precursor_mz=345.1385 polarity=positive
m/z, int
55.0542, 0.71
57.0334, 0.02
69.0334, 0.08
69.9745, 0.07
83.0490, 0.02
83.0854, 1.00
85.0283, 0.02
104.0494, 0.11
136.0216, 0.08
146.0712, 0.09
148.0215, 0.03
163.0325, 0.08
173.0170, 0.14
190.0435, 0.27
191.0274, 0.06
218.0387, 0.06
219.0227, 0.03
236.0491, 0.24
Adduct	[M+H]+
Formula	C17H20N4O2S
Fragments	236.0491 C10H10N3O2S+; 190.0435 C9H8N3S+; 173.0170 C9H5N2S+; 83.0854 C6H11+; 55.0542 C4H7+
Smiles	NC(=O)c1nc(Nc2ccccc2)sc1NC(=O)C1CCCCC1
Instrument	Orbitrap ID-X
Collision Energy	NCE 60
